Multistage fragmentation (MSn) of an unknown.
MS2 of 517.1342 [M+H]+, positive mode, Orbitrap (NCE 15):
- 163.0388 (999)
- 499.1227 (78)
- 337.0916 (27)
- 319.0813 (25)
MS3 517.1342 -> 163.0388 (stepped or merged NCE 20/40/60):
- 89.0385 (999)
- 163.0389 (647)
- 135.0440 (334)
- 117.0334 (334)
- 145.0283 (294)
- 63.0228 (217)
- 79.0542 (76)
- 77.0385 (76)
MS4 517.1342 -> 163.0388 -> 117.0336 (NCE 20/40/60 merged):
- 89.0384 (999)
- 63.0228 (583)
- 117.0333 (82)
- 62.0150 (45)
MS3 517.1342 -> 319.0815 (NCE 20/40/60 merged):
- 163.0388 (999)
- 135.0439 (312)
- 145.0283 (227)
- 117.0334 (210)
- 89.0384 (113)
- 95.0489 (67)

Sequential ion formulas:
C25H25O12+ -(C16H18O9)-> C9H7O3+ -(CH2O2)-> C8H5O+
C25H25O12+ -(C9H10O5)-> C16H15O7+
1. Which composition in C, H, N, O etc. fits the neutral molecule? C25H24O12
2. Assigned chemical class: Organic oxygen compounds / Organooxygen compounds
3. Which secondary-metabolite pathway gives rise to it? Shikimates and Phenylpropanoids > Phenylpropanoids (C6-C3)
4. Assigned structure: O=C(C=Cc1ccc(O)c(O)c1)OC1C(O)CC(OC(=O)C=Cc2ccc(O)c(O)c2)(C(=O)O)CC1O
5. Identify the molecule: 1,4-Dicaffeoylquinic acid
